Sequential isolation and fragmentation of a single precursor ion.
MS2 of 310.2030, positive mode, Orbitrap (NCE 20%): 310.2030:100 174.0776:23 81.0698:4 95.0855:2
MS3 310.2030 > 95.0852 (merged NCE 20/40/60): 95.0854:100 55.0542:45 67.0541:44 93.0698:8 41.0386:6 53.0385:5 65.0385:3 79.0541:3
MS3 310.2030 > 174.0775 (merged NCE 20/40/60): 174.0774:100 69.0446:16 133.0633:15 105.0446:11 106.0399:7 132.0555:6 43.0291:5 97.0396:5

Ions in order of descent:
C18H24N5+ -(C11H13N5)-> C7H11+
C18H24N5+ -(C10H16)-> C8H8N5+
1. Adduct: [M+H]+
2. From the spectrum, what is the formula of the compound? C18H23N5
3. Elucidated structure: c1cnc(-c2ccnc(NC3CCC4CCCCC4C3)n2)cn1
